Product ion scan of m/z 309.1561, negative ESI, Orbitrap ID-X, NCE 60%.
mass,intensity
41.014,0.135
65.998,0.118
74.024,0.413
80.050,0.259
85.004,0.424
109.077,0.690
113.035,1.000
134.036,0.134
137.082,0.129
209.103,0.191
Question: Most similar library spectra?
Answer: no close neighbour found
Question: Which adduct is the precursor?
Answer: [M-H]-
Question: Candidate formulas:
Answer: C9H23ClN8O2 (+0.4 ppm), C15H23FN4S (+2.0 ppm), C14H22N4O4 (-2.3 ppm), C14H25ClF2N2O (+3.3 ppm), C13H25F2N2O2P (+3.9 ppm); 10 CHNOPSFCl formulas within 5 ppm
Question: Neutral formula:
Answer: C14H22N4O4
Question: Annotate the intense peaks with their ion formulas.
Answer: 209.103 C9H13N4O2-, 134.036 C6H4N3O-, 80.050 C5H6N-, 74.024 C2H4NO2-, 65.998 C3NO-
Question: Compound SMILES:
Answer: C1CCN(C(=O)COCCC)C1c1n[nH]nc1C(=O)OCC
